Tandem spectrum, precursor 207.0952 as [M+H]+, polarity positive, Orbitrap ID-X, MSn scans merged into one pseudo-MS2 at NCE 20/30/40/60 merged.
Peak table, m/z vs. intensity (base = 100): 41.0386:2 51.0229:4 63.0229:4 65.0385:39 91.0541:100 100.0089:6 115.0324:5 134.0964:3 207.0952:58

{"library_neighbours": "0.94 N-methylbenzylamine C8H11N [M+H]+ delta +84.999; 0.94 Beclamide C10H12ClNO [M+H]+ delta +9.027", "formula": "C11H14N2S", "precursor_ion": "C11H15N2S+", "fragments": "115.0324 C4H7N2S+, 100.0089 C3H4N2S+, 91.0541 C7H7+", "smiles": "CSC1=NCCN1Cc1ccccc1"}
